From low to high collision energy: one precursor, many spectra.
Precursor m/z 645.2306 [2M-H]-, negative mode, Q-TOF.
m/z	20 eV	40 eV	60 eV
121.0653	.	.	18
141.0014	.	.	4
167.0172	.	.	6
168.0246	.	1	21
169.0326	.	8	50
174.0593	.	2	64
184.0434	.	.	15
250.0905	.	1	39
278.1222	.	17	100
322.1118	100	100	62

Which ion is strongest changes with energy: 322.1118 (C16H20NO4S-) at the low end, 278.1222 (C15H20NO2S-) at the high end.
Assigned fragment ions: 322.1118 C16H20NO4S-, 278.1222 C15H20NO2S-, 250.0905 C13H16NO2S-, 184.0434 C8H10NO2S-, 174.0593 C7H12NO2S-, 169.0326 C8H9O2S-, 168.0246 C8H8O2S-, 121.0653 C8H9O-. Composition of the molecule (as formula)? C16H21NO4S. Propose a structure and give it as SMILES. CC1=C(C)CN(S(=O)(=O)c2ccc(CCC(=O)O)cc2)CC1.
